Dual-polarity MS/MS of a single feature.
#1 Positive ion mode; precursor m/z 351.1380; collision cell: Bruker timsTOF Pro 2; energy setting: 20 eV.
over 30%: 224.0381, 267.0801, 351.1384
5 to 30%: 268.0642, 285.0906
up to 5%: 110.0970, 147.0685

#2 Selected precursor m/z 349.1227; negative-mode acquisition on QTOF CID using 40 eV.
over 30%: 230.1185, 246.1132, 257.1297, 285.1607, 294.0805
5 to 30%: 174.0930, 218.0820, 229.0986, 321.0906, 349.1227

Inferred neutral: 350.1307 from 351.1380 as [M+H]+, 350.1300 from 349.1227 as [M-H]-
Give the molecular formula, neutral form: C17H22N2O4S. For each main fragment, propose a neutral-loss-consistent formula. from the [M+H]+ precursor, 285.0906 C12H17N2O4S+; 268.0642 C12H14NO4S+; 267.0801 C12H15N2O3S+; 224.0381 C10H10NO3S+. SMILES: O=C(c1ccc(S(=O)(=O)NC2CC2)cc1)N1CCOCC12CCC2.
